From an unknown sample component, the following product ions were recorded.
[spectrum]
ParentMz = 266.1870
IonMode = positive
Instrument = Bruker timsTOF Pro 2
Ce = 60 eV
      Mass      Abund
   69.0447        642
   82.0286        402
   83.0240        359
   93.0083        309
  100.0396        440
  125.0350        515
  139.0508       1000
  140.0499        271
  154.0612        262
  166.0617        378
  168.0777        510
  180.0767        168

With [M+H]+ as the ion type, we get M = 266.1870 - 1.0073 = 265.1797.
Candidate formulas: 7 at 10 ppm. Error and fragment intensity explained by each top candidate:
C7H23N9S 0.0 ppm, 32%
C14H23N3O2 +2.6 ppm, 95%
C12H28NO3P -3.6 ppm, 10%
C9H24ClN7 +5.9 ppm, 60%
C7H20FN9O +8.4 ppm, 15%
Taking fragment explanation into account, C14H23N3O2 ranks highest (+2.6 ppm; RDBE 5).
Can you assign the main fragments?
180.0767 C8H10N3O2+, loss of C6H14
168.0777 C7H10N3O2+, loss of C7H14
166.0617 C7H8N3O2+, loss of C7H16
154.0612 C6H8N3O2+, loss of C8H16
139.0508 C6H7N2O2+, loss of C8H17N
125.0350 C5H5N2O2+, loss of C9H19N
93.0083 C4HN2O+, loss of C10H23NO
Substructure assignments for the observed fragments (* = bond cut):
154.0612 *N(*)c1nc(OC)cc(OC)n1
139.0508 *c1nc(OC)cc(OC)n1
The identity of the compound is CCC1CCCN(c2nc(OC)cc(OC)n2)CC1, formula C14H23N3O2.
